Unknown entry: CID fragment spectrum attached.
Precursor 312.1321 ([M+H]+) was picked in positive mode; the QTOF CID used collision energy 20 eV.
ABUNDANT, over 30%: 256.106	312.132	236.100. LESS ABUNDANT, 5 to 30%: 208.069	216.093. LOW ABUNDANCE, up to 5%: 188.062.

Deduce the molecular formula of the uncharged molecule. C15H16F3N3O. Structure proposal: CCC(=O)N1CCC(Nc2ccc(C(F)(F)F)c(C#N)c2)C1. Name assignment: 5-[(1-propanoylpyrrolidin-3-yl)amino]-2-(trifluoromethyl)benzonitrile.
